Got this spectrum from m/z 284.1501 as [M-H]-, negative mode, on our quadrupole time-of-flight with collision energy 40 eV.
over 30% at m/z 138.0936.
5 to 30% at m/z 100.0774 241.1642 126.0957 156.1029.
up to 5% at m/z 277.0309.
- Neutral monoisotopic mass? 285.1576
- Anyone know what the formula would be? C14H23NO5
- Detected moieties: carboxylic acid, amide, piperidine
- Structure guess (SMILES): CC(OCC1CCCO1)C(=O)N1CCCC(C(=O)O)C1
- Name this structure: 1-{2-[(oxolan-2-yl)methoxy]propanoyl}piperidine-3-carboxylic acid
